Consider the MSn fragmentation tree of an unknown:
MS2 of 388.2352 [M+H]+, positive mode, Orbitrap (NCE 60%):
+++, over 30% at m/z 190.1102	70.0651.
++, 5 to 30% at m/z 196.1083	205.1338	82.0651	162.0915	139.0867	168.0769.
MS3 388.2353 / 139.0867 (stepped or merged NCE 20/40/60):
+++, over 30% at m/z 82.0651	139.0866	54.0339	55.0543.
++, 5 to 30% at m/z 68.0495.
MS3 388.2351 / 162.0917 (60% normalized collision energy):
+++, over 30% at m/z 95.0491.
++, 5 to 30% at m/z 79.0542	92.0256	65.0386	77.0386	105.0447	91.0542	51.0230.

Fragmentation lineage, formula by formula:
C20H30N5O3+, minus C10H18N4O2 gives C10H12NO+
{"formula": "C20H29N5O3", "class": "Organoheterocyclic compounds > Diazinanes > Piperazines", "smiles": "COc1ccccc1N1CCN(CCCNc2cc(=O)n(C)c(=O)n2C)CC1", "name": "urapidil"}
